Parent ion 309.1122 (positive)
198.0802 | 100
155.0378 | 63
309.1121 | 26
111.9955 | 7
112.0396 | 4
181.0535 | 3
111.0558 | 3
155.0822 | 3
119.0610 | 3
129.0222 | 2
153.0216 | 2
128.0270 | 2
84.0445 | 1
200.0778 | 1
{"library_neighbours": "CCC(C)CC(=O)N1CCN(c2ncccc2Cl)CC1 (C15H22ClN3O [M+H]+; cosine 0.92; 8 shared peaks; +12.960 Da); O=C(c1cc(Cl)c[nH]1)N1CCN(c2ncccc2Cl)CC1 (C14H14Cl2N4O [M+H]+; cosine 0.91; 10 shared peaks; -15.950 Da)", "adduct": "[M+H]+", "formula": "C14H17ClN4O2", "smiles": "O=C1NCCC1C(=O)N1CCN(c2ccc(Cl)cn2)CC1", "instrument": "Bruker timsTOF Pro 2", "collision_energy": "20/40/60 eV combined", "ccs": "163.8"}
